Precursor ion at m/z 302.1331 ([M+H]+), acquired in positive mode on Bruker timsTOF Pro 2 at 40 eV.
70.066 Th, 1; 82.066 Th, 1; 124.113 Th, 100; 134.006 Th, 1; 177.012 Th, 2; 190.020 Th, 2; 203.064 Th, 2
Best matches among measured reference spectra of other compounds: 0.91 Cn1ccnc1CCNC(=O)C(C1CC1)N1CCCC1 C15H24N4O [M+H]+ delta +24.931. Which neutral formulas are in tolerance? C14H24NO2PS (-2.4 ppm), C16H19N3OS (+3.1 ppm), C12H19N3O6 (-5.2 ppm), C11H25FNO3PS (-6.2 ppm), C9H20FN3O7 (-9.0 ppm); 31 CHNOPSFCl formulas within 10 ppm. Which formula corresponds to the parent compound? C16H19N3OS. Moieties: amide; tertiary amine; pyridine; pyrrolidine; thiophene. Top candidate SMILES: O=C(Nc1nccc2sccc12)C(C1CC1)N1CCCC1.
